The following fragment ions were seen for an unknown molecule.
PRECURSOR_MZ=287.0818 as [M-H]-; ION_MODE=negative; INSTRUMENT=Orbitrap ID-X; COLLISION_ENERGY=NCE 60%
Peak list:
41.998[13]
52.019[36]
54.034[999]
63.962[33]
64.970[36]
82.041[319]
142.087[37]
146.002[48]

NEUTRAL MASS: 288.0892
PRECURSOR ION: C10H15N4O4S-
FRAGMENTS: 146.002 C3H4N3O2S-, 82.041 C3H4N3-, 54.034 C3H4N-
FORMULA: C10H16N4O4S
GROUPS: carboxylic acid; sulfonamide; pyrrolidine
SMILES: Cn1nncc1S(=O)(=O)N1CCC(C)(C)C1C(=O)O
